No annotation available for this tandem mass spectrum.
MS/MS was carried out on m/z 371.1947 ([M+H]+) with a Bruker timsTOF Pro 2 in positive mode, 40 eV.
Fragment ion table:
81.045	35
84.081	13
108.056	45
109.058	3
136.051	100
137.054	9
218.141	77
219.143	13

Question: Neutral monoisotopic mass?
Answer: 370.1866
Question: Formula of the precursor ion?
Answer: C17H23N8O2+
Question: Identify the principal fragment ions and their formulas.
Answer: 218.141 C11H16N5+; 136.051 C6H6N3O+; 108.056 C5H6N3+; 84.081 C5H10N+; 81.045 C4H5N2+
Question: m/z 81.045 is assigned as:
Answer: C4H5N2+
Question: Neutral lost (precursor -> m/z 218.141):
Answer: C6H7N3O2
Question: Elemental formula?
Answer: C17H22N8O2
Question: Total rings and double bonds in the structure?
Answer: 11
Question: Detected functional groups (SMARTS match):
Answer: amide
Question: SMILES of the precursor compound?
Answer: CNc1cnc(C(=O)NC2CCCC2NC(=O)c2cnc(NC)cn2)cn1
